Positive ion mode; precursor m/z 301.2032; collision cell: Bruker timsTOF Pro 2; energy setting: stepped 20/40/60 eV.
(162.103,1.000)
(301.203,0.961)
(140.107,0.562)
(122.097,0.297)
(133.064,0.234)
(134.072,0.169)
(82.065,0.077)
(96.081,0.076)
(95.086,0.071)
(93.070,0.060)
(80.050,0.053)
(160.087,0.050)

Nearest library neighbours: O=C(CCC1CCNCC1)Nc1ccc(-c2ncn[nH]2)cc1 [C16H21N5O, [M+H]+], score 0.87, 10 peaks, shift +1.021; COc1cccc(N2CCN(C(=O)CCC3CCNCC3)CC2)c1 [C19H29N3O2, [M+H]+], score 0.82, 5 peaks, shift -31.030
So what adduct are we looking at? [M+H]+
Identify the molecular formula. C17H24N4O
What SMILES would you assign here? CCn1ncc2ccc(NC(=O)CCC3CCNCC3)cc21
